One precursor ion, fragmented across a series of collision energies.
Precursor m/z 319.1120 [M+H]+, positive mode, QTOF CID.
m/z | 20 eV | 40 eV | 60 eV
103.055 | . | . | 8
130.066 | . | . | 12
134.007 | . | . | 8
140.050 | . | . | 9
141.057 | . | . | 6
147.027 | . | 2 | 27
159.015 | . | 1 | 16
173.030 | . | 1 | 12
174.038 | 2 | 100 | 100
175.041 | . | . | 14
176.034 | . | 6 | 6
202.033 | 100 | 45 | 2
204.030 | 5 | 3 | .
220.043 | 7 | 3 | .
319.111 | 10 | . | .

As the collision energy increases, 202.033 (C11H8NOS+) gives way to 174.038 (C10H8NS+) as the dominant ion.
MS2 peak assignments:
202.033 C11H8NOS+, 174.038 C10H8NS+, 173.030 C10H7NS+, 159.015 C9H5NS+, 130.066 C9H8N+
What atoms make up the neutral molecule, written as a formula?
C16H18N2O3S
Can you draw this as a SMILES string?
CCCN(CC(=O)O)C(=O)c1cccc(-c2nc(C)cs2)c1
Any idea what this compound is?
2-{1-[3-(4-methyl-1,3-thiazol-2-yl)phenyl]-N-propylformamido}acetic acid
